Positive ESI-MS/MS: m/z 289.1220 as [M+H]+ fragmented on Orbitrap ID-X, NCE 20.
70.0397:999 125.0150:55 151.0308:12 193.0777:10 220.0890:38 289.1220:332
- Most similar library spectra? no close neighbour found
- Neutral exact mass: 288.1142
- State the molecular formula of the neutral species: C15H17ClN4
- Top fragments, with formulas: 220.0890 C13H15ClN+, 125.0150 C7H6Cl+, 70.0397 C2H4N3+
- Marker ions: 125.0150 = chlorobenzyl
- What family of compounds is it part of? Benzenoids > Benzene and substituted derivatives > Halobenzenes
- Deduced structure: n1(CC(C#N)(CCCC)c2ccc(Cl)cc2)cncn1
- Name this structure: Myclobutanil
